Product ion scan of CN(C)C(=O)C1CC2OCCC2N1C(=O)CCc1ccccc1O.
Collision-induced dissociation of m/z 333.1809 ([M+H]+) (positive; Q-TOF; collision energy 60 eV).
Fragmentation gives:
big peaks: 94.065 107.050 112.077 121.066
mid-size peaks: 77.040 121.071 131.050
